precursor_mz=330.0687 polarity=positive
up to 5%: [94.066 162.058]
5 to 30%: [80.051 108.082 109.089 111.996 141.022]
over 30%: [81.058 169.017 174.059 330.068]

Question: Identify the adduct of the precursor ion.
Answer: [M+H]+
Question: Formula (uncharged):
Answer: C13H16ClN3O3S
Question: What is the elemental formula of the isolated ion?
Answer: C13H17ClN3O3S+
Question: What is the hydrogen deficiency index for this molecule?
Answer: 7
Question: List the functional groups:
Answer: amide; sulfone; tertiary amine; pyridine; pyrrolidine; aryl chloride
Question: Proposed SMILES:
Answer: O=C(CN1CC2CCS(=O)(=O)C2C1)Nc1ccc(Cl)cn1
Question: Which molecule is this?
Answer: rac-2-[(3aR,6aR)-1,1-dioxo-hexahydro-2H-1lambda6-thieno[2,3-c]pyrrol-5-yl]-N-(5-chloropyridin-2-yl)acetamide
Question: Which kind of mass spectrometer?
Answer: Bruker timsTOF Pro 2
Question: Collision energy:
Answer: 20/40/60 eV combined
